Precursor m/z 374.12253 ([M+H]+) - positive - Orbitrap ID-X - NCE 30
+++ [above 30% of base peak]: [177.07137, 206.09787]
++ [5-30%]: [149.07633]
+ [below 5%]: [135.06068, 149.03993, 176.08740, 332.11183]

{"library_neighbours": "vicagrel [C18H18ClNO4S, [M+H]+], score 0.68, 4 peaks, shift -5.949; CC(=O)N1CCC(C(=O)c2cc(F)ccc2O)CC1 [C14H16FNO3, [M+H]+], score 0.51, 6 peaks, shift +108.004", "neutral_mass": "373.1148", "formula": "C20H20FNO3S", "fragments": "206.09787 C12H13FNO+; 177.07137 C11H10FO+; 149.07633 C10H10F+", "rdbe": "11", "class": "Organoheterocyclic compounds / Thienopyridines", "name": "Prasugrel", "smiles": "CC(=O)Oc1cc2c(s1)CCN(C(C(=O)C1CC1)c1ccccc1F)C2"}
